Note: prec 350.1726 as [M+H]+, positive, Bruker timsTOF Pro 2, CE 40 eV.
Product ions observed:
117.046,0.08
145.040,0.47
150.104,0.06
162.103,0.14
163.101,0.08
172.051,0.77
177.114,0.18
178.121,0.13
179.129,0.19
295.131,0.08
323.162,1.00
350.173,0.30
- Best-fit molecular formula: C18H19N7O
- Title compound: N-ethyl-6-[4-(4H-1,2,4-triazol-4-yl)benzoyl]-5H,6H,7H,8H-pyrido[4,3-c]pyridazin-3-amine
- Translate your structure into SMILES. c1cc(-n2cnnc2)ccc1C(=O)N1CCc2nnc(NCC)cc2C1
